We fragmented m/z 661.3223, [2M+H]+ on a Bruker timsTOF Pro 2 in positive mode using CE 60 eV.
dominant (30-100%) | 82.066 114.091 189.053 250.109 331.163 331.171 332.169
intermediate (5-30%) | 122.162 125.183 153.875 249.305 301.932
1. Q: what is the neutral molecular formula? C18H22N2O4
2. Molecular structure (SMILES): COc1ccc2c(CC(=O)N3CCOC4(CCNC4)C3)coc2c1
3. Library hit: 2-(6-methoxy-1-benzofuran-3-yl)-1-{6-oxa-2,9-diazaspiro[4.5]decan-9-yl}ethan-1-one
